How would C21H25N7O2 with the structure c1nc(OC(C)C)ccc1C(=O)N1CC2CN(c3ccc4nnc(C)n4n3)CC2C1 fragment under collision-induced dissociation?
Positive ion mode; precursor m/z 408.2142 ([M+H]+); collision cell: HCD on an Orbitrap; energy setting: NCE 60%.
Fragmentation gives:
122.0232 [100](C6H4NO2+) 135.0661 [23](C6H7N4+) 245.1506 [71](C12H17N6+) 366.1660 [26](C18H20N7O2+)
